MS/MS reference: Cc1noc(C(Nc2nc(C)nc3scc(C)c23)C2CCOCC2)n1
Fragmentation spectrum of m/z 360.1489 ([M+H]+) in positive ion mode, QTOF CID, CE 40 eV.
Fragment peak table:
intense [over 30%]: m/z 97.0652 [C6H9O+], 180.0598 [C8H10N3S+], 276.1176 [C14H18N3OS+]
moderate [5 to 30%]: m/z 163.0329 [C8H7N2S+], 206.0395, 246.1074 [C13H16N3S+], 248.0852 [C12H14N3OS+], 360.1497 [C17H22N5O2S+]
